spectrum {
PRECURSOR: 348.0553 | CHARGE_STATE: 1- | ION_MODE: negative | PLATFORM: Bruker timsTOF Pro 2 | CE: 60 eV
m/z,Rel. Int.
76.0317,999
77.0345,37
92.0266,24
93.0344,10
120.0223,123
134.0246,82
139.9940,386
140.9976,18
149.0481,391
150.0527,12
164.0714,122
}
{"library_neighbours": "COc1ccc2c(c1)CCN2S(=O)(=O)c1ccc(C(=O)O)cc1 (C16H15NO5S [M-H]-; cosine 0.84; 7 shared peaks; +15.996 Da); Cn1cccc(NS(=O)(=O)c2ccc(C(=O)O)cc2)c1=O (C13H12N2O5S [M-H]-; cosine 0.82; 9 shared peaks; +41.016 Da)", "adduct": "[M-H]-", "neutral_mass": "349.0620", "formula": "C16H15NO6S", "fragments": "164.0714 C9H10NO2-; 149.0481 C8H7NO2-; 139.9940 C6H4O2S-; 134.0246 C7H4NO2-; 120.0223 C7H4O2-; 76.0317 C6H4-", "smiles": "COc1ccc2c(c1)N(S(=O)(=O)c1ccc(C(=O)O)cc1)CCO2"}
